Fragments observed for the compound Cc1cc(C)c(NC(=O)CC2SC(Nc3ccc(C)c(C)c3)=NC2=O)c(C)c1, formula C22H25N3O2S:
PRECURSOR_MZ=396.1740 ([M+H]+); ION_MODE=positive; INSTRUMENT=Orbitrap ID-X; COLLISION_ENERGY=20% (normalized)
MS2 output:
strong (>30%): 181.0792 [C9H13N2S+] 261.0687 [C13H13N2O2S+]
medium (5-30%): 396.1734 [C22H26N3O2S+] 216.1017 [C13H14NO2+]
weak (<5%): 233.0739 [C12H13N2OS+]
